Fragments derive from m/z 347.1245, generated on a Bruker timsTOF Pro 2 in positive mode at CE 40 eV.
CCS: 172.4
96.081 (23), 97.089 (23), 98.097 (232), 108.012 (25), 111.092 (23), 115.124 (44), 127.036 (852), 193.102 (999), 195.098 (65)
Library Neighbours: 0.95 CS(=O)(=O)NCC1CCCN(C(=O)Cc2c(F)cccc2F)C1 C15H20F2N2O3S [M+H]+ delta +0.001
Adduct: [M+H]+
Candidate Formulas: C15H20F2N2O3S (+2.8 ppm), C12H27ClN2O3S2 (+6.0 ppm), C18H19FN2O2S (+6.1 ppm); 89 CHNOPSFCl formulas within 10 ppm
Formula: C15H20F2N2O3S
Rdbe: 6
Smiles: c1c(F)ccc(F)c1CC(=O)N1CCCC(CNS(C)(=O)=O)C1
Name: N-({1-[2-(2,5-difluorophenyl)acetyl]piperidin-3-yl}methyl)methanesulfonamide
